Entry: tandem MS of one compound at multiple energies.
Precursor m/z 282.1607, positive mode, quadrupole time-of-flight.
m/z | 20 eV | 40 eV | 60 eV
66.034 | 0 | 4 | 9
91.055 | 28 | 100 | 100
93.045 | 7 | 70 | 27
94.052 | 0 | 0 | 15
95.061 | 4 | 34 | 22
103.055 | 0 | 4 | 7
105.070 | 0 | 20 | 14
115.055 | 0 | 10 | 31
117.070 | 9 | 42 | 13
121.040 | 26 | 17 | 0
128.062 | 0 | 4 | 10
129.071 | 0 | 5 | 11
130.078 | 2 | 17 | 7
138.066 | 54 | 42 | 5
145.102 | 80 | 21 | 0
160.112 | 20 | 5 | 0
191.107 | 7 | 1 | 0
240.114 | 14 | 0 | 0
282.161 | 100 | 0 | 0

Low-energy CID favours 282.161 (C17H20N3O+), whereas high-energy CID favours 91.055 (C7H7+).
Which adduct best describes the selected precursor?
[M+H]+
Assign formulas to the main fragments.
240.114 C14H14N3O+; 160.112 C11H14N+; 145.102 C11H13+; 138.066 C6H8N3O+; 130.078 C10H10+; 129.071 C10H9+; 121.040 C6H5N2O+; 117.070 C9H9+
Provide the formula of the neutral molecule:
C17H19N3O
Write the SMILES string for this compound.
Cc1cnc(C(=O)NC(Cc2ccccc2)C2CC2)cn1
